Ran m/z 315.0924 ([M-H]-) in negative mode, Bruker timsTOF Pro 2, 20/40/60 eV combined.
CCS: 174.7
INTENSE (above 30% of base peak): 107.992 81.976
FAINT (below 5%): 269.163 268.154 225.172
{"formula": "C15H16N4O2S", "fragments": "107.992 C5H2NS-", "rdbe": "10", "smiles": "Cn1cc(C2OCCCC2NC(=O)c2sccc2C#N)cn1"}
